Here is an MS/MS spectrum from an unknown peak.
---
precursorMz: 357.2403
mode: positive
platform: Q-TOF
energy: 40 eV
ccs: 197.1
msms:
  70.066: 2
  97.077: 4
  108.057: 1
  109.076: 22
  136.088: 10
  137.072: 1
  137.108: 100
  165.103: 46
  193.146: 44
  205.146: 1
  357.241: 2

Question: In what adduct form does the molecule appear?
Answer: [M+H]+
Question: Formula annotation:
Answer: C19H28N6O
Question: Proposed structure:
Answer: CCn1nc(C)c(CC(=O)Nc2ccc(N3CCN(C)CC3)cn2)c1C
